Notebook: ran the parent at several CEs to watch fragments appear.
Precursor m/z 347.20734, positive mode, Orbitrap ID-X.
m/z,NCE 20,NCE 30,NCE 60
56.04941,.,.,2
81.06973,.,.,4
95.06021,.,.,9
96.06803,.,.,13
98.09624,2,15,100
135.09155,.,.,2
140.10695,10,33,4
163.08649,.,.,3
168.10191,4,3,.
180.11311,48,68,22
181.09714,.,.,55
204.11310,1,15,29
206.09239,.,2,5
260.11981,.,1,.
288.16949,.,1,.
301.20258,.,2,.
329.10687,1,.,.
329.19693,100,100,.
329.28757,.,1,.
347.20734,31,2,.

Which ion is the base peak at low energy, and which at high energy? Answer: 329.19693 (C18H25N4O2+) and 98.09624 (C6H12N+), respectively.
{"adduct": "[M+H]+", "fragments": "329.19693 C18H25N4O2+, 204.11310 C11H14N3O+, 181.09714 C9H13N2O2+, 180.11311 C9H14N3O+, 140.10695 C8H14NO+, 98.09624 C6H12N+, 96.06803 C5H8N2+", "formula": "C18H26N4O3", "smiles": "C1CN(c2ccc(NC(=O)C3(NC(C)=O)CCCCC3)nc2)CCO1"}
